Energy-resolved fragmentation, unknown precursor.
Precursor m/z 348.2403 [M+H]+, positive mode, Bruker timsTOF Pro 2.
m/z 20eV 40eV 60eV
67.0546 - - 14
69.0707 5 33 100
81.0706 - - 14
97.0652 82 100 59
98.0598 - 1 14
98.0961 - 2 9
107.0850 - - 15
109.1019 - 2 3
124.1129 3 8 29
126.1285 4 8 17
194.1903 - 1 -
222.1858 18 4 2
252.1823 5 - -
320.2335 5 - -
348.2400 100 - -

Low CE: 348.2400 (C18H30N5O2+) most intense. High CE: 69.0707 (C5H9+) most intense.
{"formula": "C18H29N5O2", "name": "N-[1-(1-ethylcyclopropanecarbonyl)-6,6-dimethylazepan-4-yl]-2-(1H-1,2,3-triazol-1-yl)acetamide", "smiles": "CCC1(C(=O)N2CCC(NC(=O)Cn3ccnn3)CC(C)(C)C2)CC1"}
